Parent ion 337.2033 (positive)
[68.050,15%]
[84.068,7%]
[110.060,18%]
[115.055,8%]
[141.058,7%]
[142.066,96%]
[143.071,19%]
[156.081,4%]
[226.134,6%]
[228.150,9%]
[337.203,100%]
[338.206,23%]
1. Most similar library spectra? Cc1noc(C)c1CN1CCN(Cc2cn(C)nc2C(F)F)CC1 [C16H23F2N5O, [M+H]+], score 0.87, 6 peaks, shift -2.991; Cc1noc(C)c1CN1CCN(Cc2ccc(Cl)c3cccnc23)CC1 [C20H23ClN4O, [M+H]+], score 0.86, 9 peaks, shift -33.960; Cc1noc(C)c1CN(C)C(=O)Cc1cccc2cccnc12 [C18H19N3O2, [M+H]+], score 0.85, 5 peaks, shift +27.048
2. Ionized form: [M+H]+
3. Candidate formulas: C10H25FN10S (-2.4 ppm), C20H24N4O (+3.0 ppm), C12H25F5N4O (+3.5 ppm), C12H28N6O3S (+4.9 ppm); 24 CHNOPSFCl formulas within 10 ppm
4. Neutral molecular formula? C20H24N4O
5. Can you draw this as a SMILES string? Cc1noc(C)c1CN1CCN(Cc2cccc3cccnc23)CC1
6. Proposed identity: 8-({4-[(3,5-dimethyl-1,2-oxazol-4-yl)methyl]piperazin-1-yl}methyl)quinoline
7. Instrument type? Bruker timsTOF Pro 2
8. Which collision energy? 20/40/60 eV combined
9. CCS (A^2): 185.6
